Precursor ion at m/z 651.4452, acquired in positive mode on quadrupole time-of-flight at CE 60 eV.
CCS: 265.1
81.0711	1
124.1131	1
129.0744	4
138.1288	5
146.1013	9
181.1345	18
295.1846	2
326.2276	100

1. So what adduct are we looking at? [2M+H]+
2. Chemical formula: C17H31N3OS
3. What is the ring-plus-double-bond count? 4
4. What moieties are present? tertiary amine, urea, thioether, piperidine
5. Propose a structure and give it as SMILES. CSC1CCCCC1NC(=O)NC1CC2CCCC(C1)N2C
